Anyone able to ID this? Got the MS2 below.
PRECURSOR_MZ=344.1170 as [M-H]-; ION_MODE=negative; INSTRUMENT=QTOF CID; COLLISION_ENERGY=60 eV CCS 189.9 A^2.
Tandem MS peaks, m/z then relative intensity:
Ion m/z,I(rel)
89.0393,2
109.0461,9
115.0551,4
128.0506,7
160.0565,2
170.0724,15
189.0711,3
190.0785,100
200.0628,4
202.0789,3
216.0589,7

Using [M-H]-, the arithmetic 344.1170 + 1.0073 gives 345.1243 Da for M.
Mass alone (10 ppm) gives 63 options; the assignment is C16H16FN5O3, error +1.6 ppm, RDBE 11.
Observed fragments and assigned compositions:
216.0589 C11H7FN3O-, loss of C5H8N2O2
200.0628 C11H7FN3-, loss of C5H8N2O3
190.0785 C10H9FN3-, loss of C6H6N2O3
170.0724 C10H8N3-, loss of C6H7FN2O3
109.0461 C7H6F-, loss of C9H9N5O3
Fragment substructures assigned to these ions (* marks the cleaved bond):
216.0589 *C(=O)Nc1cc(-c2cc(C)ccc2F)n[nH]1
190.0785 *Nc1cc(-c2cc(C)ccc2F)n[nH]1
170.0724 *Nc1cc(-c2cc(C)ccc2*)n[nH]1
109.0461 *c1cc(C)ccc1F
The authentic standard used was N-[3-(2-fluoro-5-methylphenyl)-1H-pyrazol-5-yl]-2-[(3-methyl-1,2,4-oxadiazol-5-yl)methoxy]acetamide, C16H16FN5O3, SMILES Cc1ccc(F)c(-c2cc(NC(=O)COCc3nc(C)no3)[nH]n2)c1.
